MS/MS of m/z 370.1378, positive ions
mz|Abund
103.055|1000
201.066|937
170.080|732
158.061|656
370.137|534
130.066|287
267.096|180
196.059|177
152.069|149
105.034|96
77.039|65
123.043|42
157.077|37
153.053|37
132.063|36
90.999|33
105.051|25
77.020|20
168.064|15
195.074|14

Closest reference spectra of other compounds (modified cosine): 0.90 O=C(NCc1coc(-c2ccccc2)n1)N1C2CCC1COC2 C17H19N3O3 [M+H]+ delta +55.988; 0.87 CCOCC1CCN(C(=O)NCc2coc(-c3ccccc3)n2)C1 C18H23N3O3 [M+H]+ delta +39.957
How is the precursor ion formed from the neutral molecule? [M+H]+
Formula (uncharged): C17H18F3N3O3
Fingerprint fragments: 77.039 = phenyl
What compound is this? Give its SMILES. O=C(NCc1coc(-c2ccccc2)n1)N1CC(CO)C(C(F)(F)F)C1
Which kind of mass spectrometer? Bruker timsTOF Pro 2
CE: 20/40/60 eV combined
CCS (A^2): 183.8
